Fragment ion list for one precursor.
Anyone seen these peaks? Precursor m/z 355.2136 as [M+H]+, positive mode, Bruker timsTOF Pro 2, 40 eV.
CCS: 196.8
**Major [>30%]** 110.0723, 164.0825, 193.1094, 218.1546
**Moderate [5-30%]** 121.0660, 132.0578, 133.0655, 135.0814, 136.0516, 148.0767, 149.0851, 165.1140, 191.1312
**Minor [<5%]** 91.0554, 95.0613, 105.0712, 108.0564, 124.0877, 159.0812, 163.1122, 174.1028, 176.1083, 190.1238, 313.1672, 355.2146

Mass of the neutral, [M+H]+ basis: 355.2136 - 1.0073 = 354.2063 Da
Of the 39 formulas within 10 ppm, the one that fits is C20H26N4O2 (+2.1 ppm, RDBE 10).
Given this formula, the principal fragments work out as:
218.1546 C14H20NO+, loss of C6H7N3O
193.1094 C9H13N4O+, loss of C11H14O
165.1140 C8H13N4+, loss of C12H14O2
164.0825 C8H10N3O+, loss of C12H17NO
148.0767 C9H10NO+, loss of C11H17N3O
135.0814 C9H11O+, loss of C11H16N4O
133.0655 C9H9O+, loss of C11H18N4O
121.0660 C8H9O+, loss of C12H18N4O
110.0723 C5H8N3+, loss of C15H19NO2
Give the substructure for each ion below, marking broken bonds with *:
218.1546 *CC(*)N1CCc2cc(OCCC)ccc2C1
164.0825 *C1CCN(c2cnn(C)c2)C1=O
148.0767 *Oc1ccc2c(c1)CCN(*)C2
135.0814 *c1ccc(OCCC)cc1*
Matched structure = 1-(1-methyl-1H-pyrazol-4-yl)-3-(6-propoxy-1,2,3,4-tetrahydroisoquinolin-2-yl)pyrrolidin-2-one, C20H26N4O2, CCCOc1ccc2c(c1)CCN(C1CCN(c3cnn(C)c3)C1=O)C2
